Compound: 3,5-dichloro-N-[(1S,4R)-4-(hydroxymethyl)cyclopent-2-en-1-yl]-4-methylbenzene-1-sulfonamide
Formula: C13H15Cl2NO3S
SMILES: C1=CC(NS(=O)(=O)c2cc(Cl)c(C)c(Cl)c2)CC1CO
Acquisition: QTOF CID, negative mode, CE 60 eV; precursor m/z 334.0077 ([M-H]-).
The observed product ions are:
63.962 5 O2S-
77.966 77 NO2S-
79.981 15 H2NO2S-
92.051 6 C6H6N-
94.065 4 C6H8N-
115.006 4
138.011 30
173.989 66
174.972 14
190.017 5
222.940 9 C7H5Cl2O2S-
237.951 100 C7H6Cl2NO2S-
Collision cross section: 172.0
